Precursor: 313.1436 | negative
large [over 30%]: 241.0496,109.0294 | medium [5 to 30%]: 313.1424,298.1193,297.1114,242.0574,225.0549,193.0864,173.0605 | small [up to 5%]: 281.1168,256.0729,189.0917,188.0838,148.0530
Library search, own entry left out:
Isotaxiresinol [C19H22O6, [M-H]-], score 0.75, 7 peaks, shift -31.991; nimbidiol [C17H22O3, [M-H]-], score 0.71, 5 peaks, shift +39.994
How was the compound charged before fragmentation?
[M-H]-
Give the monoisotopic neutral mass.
314.1518
Determine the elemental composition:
C19H22O4
Losses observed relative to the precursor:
CH3 (a methyl radical) to 298.1193, CH4O (methanol) to 281.1168
Name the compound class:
Aryltetralin lignans
Biosynthetic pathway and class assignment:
Shikimates and Phenylpropanoids > Lignans > Arylnaphthalene and aryltetralin lignans
Annotation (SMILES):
c1(OC)cc2c(cc1O)C(c1ccc(O)c(O)c1)C(C)C(C)C2
Give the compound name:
(+)-(7'S,8S,8'S)-3',4,4'-trihydroxy-5-methoxy-2,7'-cyclolignan
Taxa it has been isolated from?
Machilus robusta
MS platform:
Orbitrap ID-X
Collision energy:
45% (normalized)
